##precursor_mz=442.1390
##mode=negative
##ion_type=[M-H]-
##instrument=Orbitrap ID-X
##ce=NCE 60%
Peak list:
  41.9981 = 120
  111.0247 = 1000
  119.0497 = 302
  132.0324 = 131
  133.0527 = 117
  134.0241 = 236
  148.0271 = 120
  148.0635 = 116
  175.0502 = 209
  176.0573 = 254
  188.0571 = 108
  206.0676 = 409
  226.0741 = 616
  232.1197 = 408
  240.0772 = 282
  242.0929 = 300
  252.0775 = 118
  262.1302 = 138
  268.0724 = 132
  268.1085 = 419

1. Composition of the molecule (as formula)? C25H21N3O5
2. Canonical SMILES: N(C(=O)C1Cc2ccccc2O1)c1cccc(C(=O)Nc2ccc3c(c2)NC(=O)C(C)O3)c1
